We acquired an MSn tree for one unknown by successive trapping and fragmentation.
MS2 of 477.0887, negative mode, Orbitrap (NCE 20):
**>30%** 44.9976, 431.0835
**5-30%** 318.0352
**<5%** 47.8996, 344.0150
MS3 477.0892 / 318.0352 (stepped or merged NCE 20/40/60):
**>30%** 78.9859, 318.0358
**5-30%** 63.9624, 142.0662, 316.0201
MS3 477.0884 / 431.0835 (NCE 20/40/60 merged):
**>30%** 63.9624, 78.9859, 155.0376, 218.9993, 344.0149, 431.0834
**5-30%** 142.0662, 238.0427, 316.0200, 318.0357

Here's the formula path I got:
C22H22ClN2O6S-, minus C6H9NO4 gives C16H13ClNO2S-
C22H22ClN2O6S-, minus CH2O2 gives C21H20ClN2O4S-
Q: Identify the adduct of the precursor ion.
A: [M+HCOO]-
Q: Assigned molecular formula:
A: C21H21ClN2O4S
Q: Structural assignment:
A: O=C(CS(=O)(=O)c1cn(Cc2ccc(Cl)cc2)c2ccccc12)N1CCOCC1
